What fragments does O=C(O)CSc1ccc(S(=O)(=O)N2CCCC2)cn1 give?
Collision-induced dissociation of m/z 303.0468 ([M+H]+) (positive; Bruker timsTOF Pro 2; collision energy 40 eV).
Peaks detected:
70.0655   9 | 78.0340   37 | 80.0496   20
97.0108   20 | 112.0218   8 | 123.0139   29
124.0219   100 | 126.0174   5 | 134.0275   13
139.0090   27 | 140.0168   77 | 168.0120   48
187.9834   71 | 189.9796   8 | 215.9788   5
257.0407   19
CCS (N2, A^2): 167.1
